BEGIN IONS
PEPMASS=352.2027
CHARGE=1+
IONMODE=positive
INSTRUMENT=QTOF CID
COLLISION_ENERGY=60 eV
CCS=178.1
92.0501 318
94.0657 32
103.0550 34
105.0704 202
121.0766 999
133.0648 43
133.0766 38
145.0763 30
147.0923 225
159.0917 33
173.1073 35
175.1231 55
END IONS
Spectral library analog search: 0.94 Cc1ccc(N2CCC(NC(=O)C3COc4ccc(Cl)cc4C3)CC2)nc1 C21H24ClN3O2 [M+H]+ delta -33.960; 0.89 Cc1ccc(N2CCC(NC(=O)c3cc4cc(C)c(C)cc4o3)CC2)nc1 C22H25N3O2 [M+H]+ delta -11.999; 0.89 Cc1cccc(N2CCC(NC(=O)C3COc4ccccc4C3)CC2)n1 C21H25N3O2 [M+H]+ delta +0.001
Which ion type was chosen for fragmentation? [M+H]+
Neutral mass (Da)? 351.1947
Predicted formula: C21H25N3O2
The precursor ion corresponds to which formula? C21H26N3O2+
Annotate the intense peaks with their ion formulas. 147.0923 C9H11N2+, 121.0766 C7H9N2+, 92.0501 C6H6N+
Ring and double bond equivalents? 11
Report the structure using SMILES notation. Cc1ccc(N2CCC(NC(=O)C3COc4ccccc4C3)CC2)nc1
